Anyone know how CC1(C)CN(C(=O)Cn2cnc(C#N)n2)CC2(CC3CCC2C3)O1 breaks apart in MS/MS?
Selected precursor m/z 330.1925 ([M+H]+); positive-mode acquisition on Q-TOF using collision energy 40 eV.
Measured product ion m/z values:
Small [up to 5%]: m/z 136.113 330.193 95.086 236.165 77.039 91.055 123.104 105.070 94.066 72.082 124.112 122.097
Medium [5 to 30%]: m/z 107.086 84.081 178.160 98.097 176.144
Large [over 30%]: m/z 208.170 194.154 79.055
